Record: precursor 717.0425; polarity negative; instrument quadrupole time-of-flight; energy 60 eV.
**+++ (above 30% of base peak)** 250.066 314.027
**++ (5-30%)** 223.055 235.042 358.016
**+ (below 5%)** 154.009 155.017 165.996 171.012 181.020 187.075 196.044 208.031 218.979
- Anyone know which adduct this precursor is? [2M-H]-
- Which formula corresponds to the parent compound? C12H13N3O6S2
- Proposed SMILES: Cn1ncc(NS(=O)(=O)c2ccc(S(C)(=O)=O)cc2)c1C(=O)O
